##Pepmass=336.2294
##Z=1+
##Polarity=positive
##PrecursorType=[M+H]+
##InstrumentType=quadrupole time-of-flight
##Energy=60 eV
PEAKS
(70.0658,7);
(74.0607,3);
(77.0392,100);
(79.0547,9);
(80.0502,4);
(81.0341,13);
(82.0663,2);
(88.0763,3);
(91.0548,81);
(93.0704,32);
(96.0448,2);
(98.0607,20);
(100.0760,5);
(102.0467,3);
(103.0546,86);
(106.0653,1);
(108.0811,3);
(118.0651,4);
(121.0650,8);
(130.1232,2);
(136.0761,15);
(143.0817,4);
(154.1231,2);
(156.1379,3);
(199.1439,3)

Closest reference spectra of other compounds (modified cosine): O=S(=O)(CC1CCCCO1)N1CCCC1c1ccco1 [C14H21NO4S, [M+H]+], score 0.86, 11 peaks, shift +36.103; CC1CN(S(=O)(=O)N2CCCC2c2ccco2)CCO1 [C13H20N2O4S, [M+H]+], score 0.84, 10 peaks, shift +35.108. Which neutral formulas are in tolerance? C11H29N9OS (+1.6 ppm), C17H34ClNO3 (-1.8 ppm), C18H29N3O3 (+3.7 ppm); 16 CHNOPSFCl formulas within 10 ppm. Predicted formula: C18H29N3O3. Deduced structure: CC(C)CN1CCOC(CNC(=O)N2CCCC2c2ccco2)C1.
